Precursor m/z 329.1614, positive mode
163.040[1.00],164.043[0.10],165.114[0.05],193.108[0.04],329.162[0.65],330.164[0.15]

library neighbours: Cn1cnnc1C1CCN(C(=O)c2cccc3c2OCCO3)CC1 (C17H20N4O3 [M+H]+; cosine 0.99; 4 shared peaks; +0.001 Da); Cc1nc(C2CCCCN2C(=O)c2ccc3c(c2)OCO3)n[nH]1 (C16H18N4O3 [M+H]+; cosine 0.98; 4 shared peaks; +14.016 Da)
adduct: [M+H]+
candidate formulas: C17H20N4O3 (+1.8 ppm), C15H17FN8 (-5.8 ppm), C13H16N10O (+10.0 ppm), C14H21F5N2O (-10.0 ppm); 45 CHNOPSFCl formulas within 10 ppm
formula: C17H20N4O3
precursor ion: C17H21N4O3+
rdbe: 10
groups: amide; benzene ring; piperidine
smiles: Cn1cnnc1C1CCN(C(=O)c2ccc3c(c2)OCCO3)CC1
instrument: Bruker timsTOF Pro 2
collision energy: 20 eV
ccs: 178.8
